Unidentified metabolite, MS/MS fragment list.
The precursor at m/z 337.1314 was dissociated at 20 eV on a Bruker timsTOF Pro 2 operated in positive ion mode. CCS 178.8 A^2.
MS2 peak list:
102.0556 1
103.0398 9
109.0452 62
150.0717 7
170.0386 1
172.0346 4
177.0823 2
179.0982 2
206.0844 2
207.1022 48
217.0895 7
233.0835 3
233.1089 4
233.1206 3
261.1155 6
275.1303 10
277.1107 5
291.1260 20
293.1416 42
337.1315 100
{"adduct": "[M+H]+", "neutral_losses": "CO2 (carbon dioxide) to 293.1416; CH2O2 (formic acid (or H2O + CO)) to 291.1260", "formula": "C15H17FN4O4", "smiles": "COC(C)(C(=O)O)C(=O)Nc1nnn(Cc2ccccc2F)c1C"}
